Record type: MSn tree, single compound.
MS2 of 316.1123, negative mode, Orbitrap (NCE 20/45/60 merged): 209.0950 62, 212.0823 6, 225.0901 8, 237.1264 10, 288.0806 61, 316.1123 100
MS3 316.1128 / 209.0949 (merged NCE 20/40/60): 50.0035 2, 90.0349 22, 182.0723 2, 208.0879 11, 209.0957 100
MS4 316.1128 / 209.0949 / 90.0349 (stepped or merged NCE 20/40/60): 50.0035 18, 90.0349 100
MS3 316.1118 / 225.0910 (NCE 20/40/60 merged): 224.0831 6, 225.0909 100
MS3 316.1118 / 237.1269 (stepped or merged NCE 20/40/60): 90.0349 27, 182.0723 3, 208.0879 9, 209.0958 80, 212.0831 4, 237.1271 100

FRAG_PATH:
C16H18N3O2S-, minus C3H7O2S gives C13H11N3-, minus C7H7N2 gives C6H4N-
C16H18N3O2S-, minus CH3O2S gives C15H15N3-
{"adduct": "[M-H]-", "formula": "C16H19N3O2S", "smiles": "Cc1nc(Nc2ccc(S(C)(=O)=O)cc2)cc(C2CCC2)n1"}
